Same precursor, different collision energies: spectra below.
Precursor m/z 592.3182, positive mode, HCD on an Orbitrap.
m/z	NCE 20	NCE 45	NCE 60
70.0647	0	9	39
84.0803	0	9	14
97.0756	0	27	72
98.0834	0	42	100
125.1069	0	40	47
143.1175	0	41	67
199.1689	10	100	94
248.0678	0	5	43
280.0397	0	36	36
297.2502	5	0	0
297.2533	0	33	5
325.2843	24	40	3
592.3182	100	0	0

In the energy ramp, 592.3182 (C32H45F3N3O2S+) starts as the base peak and 98.0834 (C5H10N2+) ends as it.
1. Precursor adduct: [M+H]+
2. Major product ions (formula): 325.2843 C19H37N2O2+; 297.2533 C17H33N2O2+; 199.1689 C12H23O2+; 143.1175 C7H15N2O+; 125.1069 C7H13N2+; 98.0834 C5H10N2+; 97.0756 C5H9N2+; 84.0803 C5H10N+
3. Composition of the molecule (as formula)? C32H44F3N3O2S
4. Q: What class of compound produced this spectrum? Phenothiazines
5. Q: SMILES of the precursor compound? C(CC)CCCCCCC(=O)OCCN1CCN(CCCN2c3ccccc3Sc3ccc(C(F)(F)F)cc32)CC1
6. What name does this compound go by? Fluphenazine decanoate
